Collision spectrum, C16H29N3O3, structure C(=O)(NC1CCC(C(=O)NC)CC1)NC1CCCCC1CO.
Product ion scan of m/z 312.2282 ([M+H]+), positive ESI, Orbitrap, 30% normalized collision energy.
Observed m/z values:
> 30 %: 130.1226 / 157.1335. 5–30 %: 95.0855 / 126.0912 / 140.1070 / 183.1129.
